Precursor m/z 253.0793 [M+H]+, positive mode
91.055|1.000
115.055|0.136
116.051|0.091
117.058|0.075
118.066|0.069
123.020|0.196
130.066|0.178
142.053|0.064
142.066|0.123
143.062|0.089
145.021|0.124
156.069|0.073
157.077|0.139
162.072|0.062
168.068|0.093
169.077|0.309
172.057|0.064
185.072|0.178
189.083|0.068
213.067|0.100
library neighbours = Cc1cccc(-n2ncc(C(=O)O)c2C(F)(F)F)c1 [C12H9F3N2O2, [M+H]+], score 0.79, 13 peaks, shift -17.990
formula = C12H10F2N2O2
groups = carboxylic acid, benzene ring, pyrazole
smiles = Cc1ccccc1-n1ncc(C(=O)O)c1C(F)F
name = 5-(difluoromethyl)-1-(2-methylphenyl)-1H-pyrazole-4-carboxylic acid
instrument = Bruker timsTOF Pro 2
collision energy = 40 eV
